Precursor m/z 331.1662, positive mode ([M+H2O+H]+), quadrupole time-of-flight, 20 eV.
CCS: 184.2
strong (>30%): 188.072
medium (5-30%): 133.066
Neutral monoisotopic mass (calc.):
312.1474
Which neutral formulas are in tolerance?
C15H21FN2O4 (-0.6 ppm), C15H27ClF2S (-2.1 ppm), C18H20N2O3 (+3.1 ppm), C10H24N4O5S (+5.2 ppm), C18H23ClF2 (+8.7 ppm); 37 CHNOPSFCl formulas within 10 ppm
What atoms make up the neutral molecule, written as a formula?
C18H20N2O3
Structure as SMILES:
COc1ccccc1C1CC1C(=O)Nc1cn(C)c(=O)cc1C
